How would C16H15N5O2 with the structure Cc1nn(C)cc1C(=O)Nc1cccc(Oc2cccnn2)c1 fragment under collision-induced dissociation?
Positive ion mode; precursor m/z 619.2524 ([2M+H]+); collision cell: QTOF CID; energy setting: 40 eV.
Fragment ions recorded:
m/z;интенсивность
310.1315;100
97.0764;31
123.0562;4
214.0645;3
CCS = 238.8
